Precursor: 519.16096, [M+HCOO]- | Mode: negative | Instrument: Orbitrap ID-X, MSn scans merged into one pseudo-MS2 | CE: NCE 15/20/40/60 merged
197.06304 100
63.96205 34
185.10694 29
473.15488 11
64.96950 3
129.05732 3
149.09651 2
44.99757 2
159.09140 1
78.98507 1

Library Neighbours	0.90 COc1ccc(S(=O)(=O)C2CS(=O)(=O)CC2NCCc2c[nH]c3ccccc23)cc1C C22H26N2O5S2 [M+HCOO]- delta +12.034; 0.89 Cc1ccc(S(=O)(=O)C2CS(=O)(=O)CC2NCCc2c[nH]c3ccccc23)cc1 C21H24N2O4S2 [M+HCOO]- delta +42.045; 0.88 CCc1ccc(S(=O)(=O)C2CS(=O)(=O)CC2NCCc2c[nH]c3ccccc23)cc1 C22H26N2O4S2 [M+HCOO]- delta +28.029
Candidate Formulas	C24H30N2O4S2 (-4.1 ppm), C17H32Cl2N4O7 (-4.3 ppm), C16H26ClF3N6O5 (+4.7 ppm); 159 CHNOPSFCl formulas within 5 ppm
Formula	C24H30N2O4S2
Rdbe	11
Smiles	CC(C)(C)c1ccc(S(=O)(=O)C2CS(=O)(=O)CC2NCCc2c[nH]c3ccccc23)cc1
